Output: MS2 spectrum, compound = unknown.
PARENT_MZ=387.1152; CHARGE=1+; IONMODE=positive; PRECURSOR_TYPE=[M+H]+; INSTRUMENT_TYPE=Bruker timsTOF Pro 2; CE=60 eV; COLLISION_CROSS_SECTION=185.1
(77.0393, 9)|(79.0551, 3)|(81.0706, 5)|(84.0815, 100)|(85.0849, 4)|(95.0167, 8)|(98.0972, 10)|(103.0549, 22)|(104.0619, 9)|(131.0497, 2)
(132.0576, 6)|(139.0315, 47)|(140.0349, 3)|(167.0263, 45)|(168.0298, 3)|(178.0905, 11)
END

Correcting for [M+H]+, the parent compound comes out at 387.1152 - 1.0073 = 386.1079 Da.
Accurate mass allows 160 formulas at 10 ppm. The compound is C17H23ClN2O4S (+3.2 ppm, 7 rings plus double bonds).
Product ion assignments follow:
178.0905 C7H16NO2S+, loss of C10H8ClNO2
167.0263 C9H8ClO+, loss of C8H16N2O3S
139.0315 C8H8Cl+, loss of C9H16N2O4S
103.0549 C8H7+, loss of C9H17ClN2O4S
84.0815 C5H10N+, loss of C12H14ClNO4S; tetrahydropyridinium (piperidine type)
Assigned: N-[(5-chloro-2,3-dihydro-1-benzofuran-7-yl)methyl]-2-(methanesulfonylmethyl)piperidine-1-carboxamide / C17H23ClN2O4S / CS(=O)(=O)CC1CCCCN1C(=O)NCc1cc(Cl)cc2c1OCC2
Stereochemical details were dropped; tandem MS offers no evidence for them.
